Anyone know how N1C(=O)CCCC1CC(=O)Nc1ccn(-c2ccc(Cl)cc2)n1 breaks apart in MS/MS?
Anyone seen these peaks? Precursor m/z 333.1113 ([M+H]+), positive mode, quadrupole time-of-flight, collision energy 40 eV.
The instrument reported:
70.065;8 "C4H8N+"
98.060;100 "C5H8NO+"
126.011;3
132.068;5
142.053;9 "C9H6N2+"
153.023;6
159.080;9
167.038;5
177.022;8 "C9H6ClN2+"
178.029;3
194.049;65 "C9H9ClN3+"
218.048;95 "C11H9ClN3+"
236.059;11 "C11H11ClN3O+"
Collision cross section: 182.8
